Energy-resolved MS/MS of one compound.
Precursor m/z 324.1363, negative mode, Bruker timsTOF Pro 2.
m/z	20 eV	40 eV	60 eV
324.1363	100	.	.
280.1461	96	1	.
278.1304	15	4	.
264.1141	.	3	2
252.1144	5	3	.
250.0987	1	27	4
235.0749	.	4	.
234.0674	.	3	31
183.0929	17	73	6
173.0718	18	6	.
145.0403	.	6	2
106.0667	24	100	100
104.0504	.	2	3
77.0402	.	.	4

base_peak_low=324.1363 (C18H18N3O3-); base_peak_high=106.0667 (C7H8N-)
1. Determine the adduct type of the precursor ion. [M-H]-
2. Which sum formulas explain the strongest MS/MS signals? 280.1461 C17H18N3O-; 278.1304 C17H16N3O-; 250.0987 C15H12N3O-; 234.0674 C14H8N3O-; 183.0929 C12H11N2-; 173.0718 C10H9N2O-; 106.0667 C7H8N-
3. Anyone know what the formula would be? C18H19N3O3
4. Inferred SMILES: CN(c1ccccc1)c1ccc(C(=O)N2CCCC2C(=O)O)cn1
